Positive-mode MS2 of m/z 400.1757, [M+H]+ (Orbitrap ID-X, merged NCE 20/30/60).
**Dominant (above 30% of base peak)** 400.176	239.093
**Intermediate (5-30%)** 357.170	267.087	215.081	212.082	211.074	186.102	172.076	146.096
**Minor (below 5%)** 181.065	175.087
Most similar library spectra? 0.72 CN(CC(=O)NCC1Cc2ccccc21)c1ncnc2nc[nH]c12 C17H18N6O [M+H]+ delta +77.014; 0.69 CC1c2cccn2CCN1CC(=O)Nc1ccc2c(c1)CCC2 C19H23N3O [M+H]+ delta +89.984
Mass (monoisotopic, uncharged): 399.1695
Formulas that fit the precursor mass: C10H25F4N7O3S (+2.1 ppm), C19H26FNO7 (-2.3 ppm), C23H21N5O2 (-2.8 ppm), C21H20F3N5 (+3.4 ppm), C17H34ClNO3S2 (+3.9 ppm); 44 CHNOPSFCl formulas within 5 ppm
Best-fit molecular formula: C23H21N5O2
Elemental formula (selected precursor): C23H22N5O2+
Product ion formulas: 267.087 C14H11N4O2+, 239.093 C13H11N4O+, 172.076 C11H10NO+, 146.096 C10H12N+
Proposed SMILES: Cc1nc(-c2ccccc2)cc2nn(CC(=O)N3CCCc4ccccc43)c(=O)n12
